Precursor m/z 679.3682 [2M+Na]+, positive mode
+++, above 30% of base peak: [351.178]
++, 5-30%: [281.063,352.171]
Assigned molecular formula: C18H24N4O2
Composition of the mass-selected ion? C36H48N8NaO4+
MS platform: Bruker timsTOF Pro 2
Which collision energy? 40 eV
Collision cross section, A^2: 254.4
